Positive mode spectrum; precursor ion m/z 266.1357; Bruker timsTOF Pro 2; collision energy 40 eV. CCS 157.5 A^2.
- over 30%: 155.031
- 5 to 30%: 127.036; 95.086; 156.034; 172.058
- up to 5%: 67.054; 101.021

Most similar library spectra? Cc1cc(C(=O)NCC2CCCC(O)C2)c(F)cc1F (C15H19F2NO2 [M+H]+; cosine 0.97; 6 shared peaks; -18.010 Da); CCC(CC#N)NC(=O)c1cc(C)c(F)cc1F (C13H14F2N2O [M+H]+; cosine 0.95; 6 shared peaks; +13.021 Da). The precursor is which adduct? [M+H-H2O]+. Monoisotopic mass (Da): 283.1384. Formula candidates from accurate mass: C15H19F2NO2 (+2.1 ppm), C11H26NO3PS (+6.7 ppm), C9H22ClN5O3 (-7.5 ppm); 17 CHNOPSFCl formulas within 10 ppm. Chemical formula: C15H19F2NO2. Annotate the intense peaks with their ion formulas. 172.058 C8H8F2NO+; 155.031 C8H5F2O+; 127.036 C7H5F2+; 95.086 C7H11+; 67.054 C5H7+. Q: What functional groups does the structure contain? amide, alcohol, benzene ring, aryl fluoride. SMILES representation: Cc1cc(C(=O)NC2CCCC2(C)CO)c(F)cc1F.
